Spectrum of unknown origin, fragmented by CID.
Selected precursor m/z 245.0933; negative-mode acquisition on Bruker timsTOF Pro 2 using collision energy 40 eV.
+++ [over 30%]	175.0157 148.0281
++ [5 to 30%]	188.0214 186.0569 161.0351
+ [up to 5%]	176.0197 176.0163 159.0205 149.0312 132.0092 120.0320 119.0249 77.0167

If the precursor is [M-H]-, then M = 245.0933 + 1.0073 = 246.1006 Da.
Searched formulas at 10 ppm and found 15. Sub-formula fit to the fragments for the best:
C13H14N2O3 +0.5 ppm, 95%
C8H17F3N2OS -3.2 ppm, 93%
C9H18F3O2P +3.8 ppm, 90%
C8H15ClN6O +4.0 ppm, 94%
C13H14N2O3 accounts for the largest share of fragment intensity and is selected (+0.5 ppm, RDBE 8).
Key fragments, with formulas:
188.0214 C9H4N2O3-, loss of C4H9
175.0157 C8H3N2O3-, loss of C5H10
161.0351 C8H5N2O2-, loss of C5H8O
148.0281 C7H4N2O2-, loss of C6H9O
119.0249 C6H3N2O-, loss of C7H10O2
This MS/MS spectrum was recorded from C=CCCC(=O)Nc1ccc2c(c1)oc(=O)n2C, which has the formula C13H14N2O3.
